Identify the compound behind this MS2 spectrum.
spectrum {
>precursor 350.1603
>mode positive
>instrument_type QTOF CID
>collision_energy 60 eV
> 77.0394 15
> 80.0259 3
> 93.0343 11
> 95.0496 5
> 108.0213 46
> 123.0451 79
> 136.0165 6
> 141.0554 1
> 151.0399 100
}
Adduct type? [M+H]+. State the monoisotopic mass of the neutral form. 349.1525. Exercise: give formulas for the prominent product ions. 151.0399 C8H7O3+; 123.0451 C7H7O2+; 95.0496 C6H7O+; 93.0343 C6H5O+; 80.0259 C5H4O+; 77.0394 C6H5+. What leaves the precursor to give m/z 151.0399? C10H17NO3. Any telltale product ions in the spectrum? 77.0394 = phenyl. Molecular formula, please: C18H23NO6. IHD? 8. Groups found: carboxylic acid, amide, methoxy, benzene ring, morpholine. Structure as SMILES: C1COCC(C(=O)O)N1C(=O)c1ccc(OC2CCCC2)c(OC)c1.
